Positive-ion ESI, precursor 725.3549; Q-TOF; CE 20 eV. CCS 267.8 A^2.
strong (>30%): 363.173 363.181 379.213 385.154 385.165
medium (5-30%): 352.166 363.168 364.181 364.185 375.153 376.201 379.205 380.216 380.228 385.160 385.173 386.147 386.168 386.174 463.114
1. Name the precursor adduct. [2M+H]+
2. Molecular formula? C21H22N4O2
